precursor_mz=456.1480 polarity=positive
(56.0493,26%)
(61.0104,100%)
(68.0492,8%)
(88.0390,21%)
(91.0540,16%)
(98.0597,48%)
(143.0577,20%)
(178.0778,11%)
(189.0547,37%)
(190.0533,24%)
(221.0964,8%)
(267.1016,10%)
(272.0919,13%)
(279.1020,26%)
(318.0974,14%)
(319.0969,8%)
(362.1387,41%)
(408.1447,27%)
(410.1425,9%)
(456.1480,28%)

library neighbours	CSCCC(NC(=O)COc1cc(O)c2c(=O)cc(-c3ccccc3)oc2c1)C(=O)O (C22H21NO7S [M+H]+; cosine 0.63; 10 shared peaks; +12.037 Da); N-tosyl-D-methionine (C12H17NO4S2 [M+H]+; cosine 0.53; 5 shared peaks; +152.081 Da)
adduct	[M+H]+
candidate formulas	C24H25NO6S (+1.0 ppm), C13H25ClF3N5O7 (+2.8 ppm), C24H26Cl2F3N (+2.8 ppm), C21H22F4N3O2P (+4.7 ppm); 130 CHNOPSFCl formulas within 5 ppm
formula	C24H25NO6S
class	Carboxylic acids and derivatives / Amino acids, peptides, and analogues
name	EiM07-17099
smiles	CSCCC(NC(=O)COc1ccc2c(C)c(Cc3ccccc3)c(=O)oc2c1)C(=O)O
instrument	Orbitrap ID-X
collision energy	stepped or merged NCE 20/30/60
